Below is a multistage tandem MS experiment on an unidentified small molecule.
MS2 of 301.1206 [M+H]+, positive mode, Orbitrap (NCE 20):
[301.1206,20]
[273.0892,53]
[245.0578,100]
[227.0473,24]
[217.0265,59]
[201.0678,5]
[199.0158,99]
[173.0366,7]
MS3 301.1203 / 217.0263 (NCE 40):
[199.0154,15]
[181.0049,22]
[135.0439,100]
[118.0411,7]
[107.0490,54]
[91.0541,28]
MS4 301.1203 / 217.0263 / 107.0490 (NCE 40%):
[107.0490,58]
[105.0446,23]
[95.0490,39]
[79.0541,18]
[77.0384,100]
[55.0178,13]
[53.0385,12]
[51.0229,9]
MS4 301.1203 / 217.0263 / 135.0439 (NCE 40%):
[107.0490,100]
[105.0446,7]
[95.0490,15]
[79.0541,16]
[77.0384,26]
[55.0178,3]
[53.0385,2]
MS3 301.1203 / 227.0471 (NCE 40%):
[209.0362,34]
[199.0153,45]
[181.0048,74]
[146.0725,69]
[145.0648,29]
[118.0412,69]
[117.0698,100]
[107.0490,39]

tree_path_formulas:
C14H22O5P+, minus C4H10O gives C10H12O4P+
{"formula": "C14H21O5P", "smiles": "CCOC(=O)c1ccc(CP(=O)(OCC)OCC)cc1"}
